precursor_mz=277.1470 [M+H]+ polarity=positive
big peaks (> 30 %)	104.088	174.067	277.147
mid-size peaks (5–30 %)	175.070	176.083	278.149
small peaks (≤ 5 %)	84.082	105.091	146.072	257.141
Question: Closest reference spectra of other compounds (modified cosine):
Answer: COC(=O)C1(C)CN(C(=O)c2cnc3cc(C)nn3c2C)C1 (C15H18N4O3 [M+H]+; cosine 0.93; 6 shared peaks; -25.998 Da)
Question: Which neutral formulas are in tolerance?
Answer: C6H19ClF2N8 (+2.9 ppm), C14H17FN4O (+3.9 ppm), C14H25FS2 (+5.6 ppm), C17H16N4 (+8.1 ppm); 16 CHNOPSFCl formulas within 10 ppm
Question: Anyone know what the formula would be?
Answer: C14H17FN4O
Question: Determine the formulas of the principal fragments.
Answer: 176.083 C9H10N3O+; 174.067 C9H8N3O+; 104.088 C5H11FN+; 84.082 C5H10N+
Question: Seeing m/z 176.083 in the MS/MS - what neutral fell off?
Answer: C5H8FN
Question: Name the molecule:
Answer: 1-{2,7-dimethylpyrazolo[1,5-a]pyrimidine-6-carbonyl}-3-fluoro-3-methylpyrrolidine
Question: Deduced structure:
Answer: n12nc(C)cc1ncc(C(=O)N1CCC(C)(F)C1)c2C
Question: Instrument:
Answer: Bruker timsTOF Pro 2
Question: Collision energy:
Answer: 20 eV
